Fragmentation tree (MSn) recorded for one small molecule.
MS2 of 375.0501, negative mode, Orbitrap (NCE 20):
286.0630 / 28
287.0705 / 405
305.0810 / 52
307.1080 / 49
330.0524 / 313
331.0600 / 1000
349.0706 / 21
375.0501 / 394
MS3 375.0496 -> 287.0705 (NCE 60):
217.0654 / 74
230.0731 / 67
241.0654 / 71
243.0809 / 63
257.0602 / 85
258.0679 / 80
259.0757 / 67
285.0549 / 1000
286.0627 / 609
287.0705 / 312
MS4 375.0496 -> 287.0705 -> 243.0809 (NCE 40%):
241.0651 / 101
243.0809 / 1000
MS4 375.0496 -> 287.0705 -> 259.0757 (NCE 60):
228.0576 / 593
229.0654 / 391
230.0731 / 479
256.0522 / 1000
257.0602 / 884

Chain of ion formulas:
C21H11O7- -(C2O4)-> C19H11O3- -(CO2)-> C18H11O-
C21H11O7- -(C2O4)-> C19H11O3- -(CO)-> C18H11O2-
1. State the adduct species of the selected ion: [M-H]-
2. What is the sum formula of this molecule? C21H12O7
3. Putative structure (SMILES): O=C(O)c1ccc2c(c1)C1(OC2=O)c2ccc(O)cc2Oc2cc(O)ccc21
4. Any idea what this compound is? 6-Carboxyfluorescein
